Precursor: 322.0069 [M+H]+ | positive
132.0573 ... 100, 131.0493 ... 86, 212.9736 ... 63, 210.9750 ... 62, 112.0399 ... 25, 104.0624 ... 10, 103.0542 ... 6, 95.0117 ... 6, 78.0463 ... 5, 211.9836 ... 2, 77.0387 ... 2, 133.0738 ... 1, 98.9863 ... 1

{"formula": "C14H12BrNO3", "precursor_ion": "C14H13BrNO3+", "rdbe": "9", "groups": "amide, benzene ring, furan, aryl bromide", "smiles": "O=C(NC1CCOc2c(Br)cccc21)c1ccoc1", "instrument": "Bruker timsTOF Pro 2", "collision_energy": "stepped 20/40/60 eV", "ccs": "162.4"}
